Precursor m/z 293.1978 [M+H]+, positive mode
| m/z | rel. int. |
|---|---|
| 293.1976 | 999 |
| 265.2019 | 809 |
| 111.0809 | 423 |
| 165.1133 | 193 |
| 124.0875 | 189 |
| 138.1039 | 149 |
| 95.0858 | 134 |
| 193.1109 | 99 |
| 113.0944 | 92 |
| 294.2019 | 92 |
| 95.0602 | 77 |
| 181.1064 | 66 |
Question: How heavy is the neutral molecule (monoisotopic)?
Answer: 292.1899
Question: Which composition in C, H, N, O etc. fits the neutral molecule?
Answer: C15H24N4O2
Question: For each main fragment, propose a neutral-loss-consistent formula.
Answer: 265.2019 C14H25N4O+; 165.1133 C8H13N4+; 111.0809 C7H11O+
Question: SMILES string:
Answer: CC1CC(CN2CCN(c3cnn(C)c3)C(=O)C2)CCO1
Question: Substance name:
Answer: 1-(1-methyl-1H-pyrazol-4-yl)-4-[(2-methyloxan-4-yl)methyl]piperazin-2-one
Question: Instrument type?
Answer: Bruker timsTOF Pro 2
Question: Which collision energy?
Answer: 20/40/60 eV combined
Question: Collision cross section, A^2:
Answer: 182.1
